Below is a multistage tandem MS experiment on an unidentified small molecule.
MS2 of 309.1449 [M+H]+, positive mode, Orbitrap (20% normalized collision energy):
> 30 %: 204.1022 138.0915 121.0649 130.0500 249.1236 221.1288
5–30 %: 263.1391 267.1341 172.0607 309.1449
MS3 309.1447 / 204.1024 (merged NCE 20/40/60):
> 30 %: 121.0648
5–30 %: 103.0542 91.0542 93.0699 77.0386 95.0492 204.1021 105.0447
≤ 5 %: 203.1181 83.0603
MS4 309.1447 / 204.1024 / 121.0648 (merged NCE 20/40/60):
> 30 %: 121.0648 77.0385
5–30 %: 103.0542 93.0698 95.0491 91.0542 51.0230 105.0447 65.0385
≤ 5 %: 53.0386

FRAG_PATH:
C15H21N2O5+, minus C3H7NO3 gives C12H14NO2+, minus C4H5NO gives C8H9O+
formula: C15H20N2O5
class: 1-hydroxy-2-unsubstituted benzenoids
smiles: CC(=O)NC(CCC(=O)O)C(=O)NCCc1ccc(O)cc1
